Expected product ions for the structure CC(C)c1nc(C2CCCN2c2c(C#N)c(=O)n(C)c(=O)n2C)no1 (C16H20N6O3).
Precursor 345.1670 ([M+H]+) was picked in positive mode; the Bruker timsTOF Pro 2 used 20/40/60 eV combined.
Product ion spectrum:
strong (>30%): 107.025 233.105
medium (5-30%): 107.061 159.056 176.083 345.168
weak (<5%): 79.029 82.029 275.126
Ion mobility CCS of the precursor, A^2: 179.1
